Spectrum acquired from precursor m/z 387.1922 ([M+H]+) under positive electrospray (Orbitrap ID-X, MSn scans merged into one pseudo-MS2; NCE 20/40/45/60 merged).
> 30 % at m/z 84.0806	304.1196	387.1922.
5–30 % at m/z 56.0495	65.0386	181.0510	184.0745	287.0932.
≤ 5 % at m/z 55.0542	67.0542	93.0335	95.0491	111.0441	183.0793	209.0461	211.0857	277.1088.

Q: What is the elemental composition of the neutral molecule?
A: C22H22N6O
Q: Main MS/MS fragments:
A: 304.1196 C17H14N5O+; 84.0806 C5H10N+; 56.0495 C3H6N+
Q: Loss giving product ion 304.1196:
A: C5H9N
Q: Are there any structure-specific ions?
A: 84.0806 = tetrahydropyridinium (piperidine type)
Q: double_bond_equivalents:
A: 15
Q: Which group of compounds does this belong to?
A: Diphenylethers
Q: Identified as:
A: Btk inhibitor 1
Q: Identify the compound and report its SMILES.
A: c1(-c2ccc(Oc3ccccc3)cc2)nn(C2CCCNC2)c2ncnc(N)c12
